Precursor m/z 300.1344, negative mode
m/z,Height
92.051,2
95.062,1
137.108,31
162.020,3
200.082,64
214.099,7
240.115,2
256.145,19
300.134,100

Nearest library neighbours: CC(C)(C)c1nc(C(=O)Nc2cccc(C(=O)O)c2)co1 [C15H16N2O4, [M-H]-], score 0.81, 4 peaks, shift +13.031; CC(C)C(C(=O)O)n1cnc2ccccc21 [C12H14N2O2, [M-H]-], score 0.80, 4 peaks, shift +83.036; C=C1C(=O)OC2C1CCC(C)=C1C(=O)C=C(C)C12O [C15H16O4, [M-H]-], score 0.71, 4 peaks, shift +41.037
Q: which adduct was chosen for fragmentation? [M-H]-
Formula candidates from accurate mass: C14H21F2N3S (-2.5 ppm), C16H19N3O3 (-3.2 ppm), C9H24N3O6P (+4.7 ppm), C9H25ClN5O2P (-5.9 ppm); 29 CHNOPSFCl formulas within 10 ppm
Neutral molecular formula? C16H19N3O3
Identify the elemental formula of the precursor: C16H18N3O3-
Fragment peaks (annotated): 256.145 C15H18N3O-, 214.099 C12H12N3O-, 200.082 C11H10N3O-, 137.108 C8H13N2-
Present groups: carboxylic acid, amide, benzene ring, pyrazole
Give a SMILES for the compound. Cc1c(C(=O)Nc2cccc(C(=O)O)c2)cnn1CC(C)C
MS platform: Bruker timsTOF Pro 2
Which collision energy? 20 eV
CCS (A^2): 198.5
